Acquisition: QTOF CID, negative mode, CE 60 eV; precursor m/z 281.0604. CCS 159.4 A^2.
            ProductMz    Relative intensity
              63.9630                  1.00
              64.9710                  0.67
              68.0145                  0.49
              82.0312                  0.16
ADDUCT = [M-H]-
NEUTRAL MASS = 282.0674
FORMULA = C12H14N2O4S
RDBE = 7
SMILES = O=S(=O)(Cc1ccon1)NC(CO)c1ccccc1
NAME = N-(2-hydroxy-1-phenylethyl)-1-(1,2-oxazol-3-yl)methanesulfonamide
